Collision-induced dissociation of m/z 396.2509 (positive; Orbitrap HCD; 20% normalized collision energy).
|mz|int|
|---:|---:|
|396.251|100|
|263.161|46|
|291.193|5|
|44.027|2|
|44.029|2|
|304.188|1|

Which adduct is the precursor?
[M+H]+
Which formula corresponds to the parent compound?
C21H29N7O
Compound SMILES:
COCCCNc1nc(N2CCN(Cc3ccccc3)CC2)nc2c1cnn2C
